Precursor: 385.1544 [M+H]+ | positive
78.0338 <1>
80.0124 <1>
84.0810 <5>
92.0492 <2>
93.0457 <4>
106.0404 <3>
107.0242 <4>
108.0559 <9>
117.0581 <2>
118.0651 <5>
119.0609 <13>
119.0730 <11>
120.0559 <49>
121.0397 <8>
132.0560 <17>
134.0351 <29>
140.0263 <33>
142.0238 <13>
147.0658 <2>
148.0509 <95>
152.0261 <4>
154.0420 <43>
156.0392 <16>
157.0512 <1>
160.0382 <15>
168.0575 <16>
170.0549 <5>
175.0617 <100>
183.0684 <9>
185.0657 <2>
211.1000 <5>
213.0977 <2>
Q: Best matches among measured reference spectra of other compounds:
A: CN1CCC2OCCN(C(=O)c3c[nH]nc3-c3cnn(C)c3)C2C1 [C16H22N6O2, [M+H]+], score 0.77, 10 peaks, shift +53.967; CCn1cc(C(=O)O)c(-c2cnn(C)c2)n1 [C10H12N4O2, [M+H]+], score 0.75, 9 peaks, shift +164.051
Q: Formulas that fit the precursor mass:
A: C19H21ClN6O (+1.5 ppm), C16H27ClF2N2O2S (+5.6 ppm), C15H25N6O2PS (-6.8 ppm); 116 CHNOPSFCl formulas within 10 ppm
Q: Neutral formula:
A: C19H21ClN6O
Q: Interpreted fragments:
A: 175.0617 C8H7N4O+; 154.0420 C8H9ClN+; 148.0509 C7H6N3O+; 140.0263 C7H7ClN+; 120.0559 C6H6N3+
Q: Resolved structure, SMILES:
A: C1CCN(C(=O)c2c[nH]nc2-c2cnn(C)c2)CCN1c1ccccc1Cl
Q: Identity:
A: 4-[4-(2-chlorophenyl)-1,4-diazepane-1-carbonyl]-1'-methyl-1H,1'H-3,4'-bipyrazole
Q: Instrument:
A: Bruker timsTOF Pro 2
Q: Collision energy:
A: 60 eV
Q: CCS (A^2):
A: 183.8
